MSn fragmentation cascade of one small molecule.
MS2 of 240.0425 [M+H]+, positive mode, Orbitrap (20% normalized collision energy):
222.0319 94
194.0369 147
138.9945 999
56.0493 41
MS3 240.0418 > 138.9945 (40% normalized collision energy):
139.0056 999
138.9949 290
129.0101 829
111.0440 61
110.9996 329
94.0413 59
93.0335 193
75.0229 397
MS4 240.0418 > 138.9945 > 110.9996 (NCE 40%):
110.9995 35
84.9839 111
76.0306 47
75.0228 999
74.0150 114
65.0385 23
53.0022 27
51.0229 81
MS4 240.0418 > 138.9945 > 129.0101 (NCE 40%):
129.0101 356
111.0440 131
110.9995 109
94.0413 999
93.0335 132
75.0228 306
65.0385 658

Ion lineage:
C11H11ClNO3+ -(C4H7NO2)-> C7H4ClO+ -(CO)-> C6H4Cl+
{"formula": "C11H10ClNO3", "smiles": "O=C(NC1(C(=O)O)CC1)c1ccccc1Cl"}
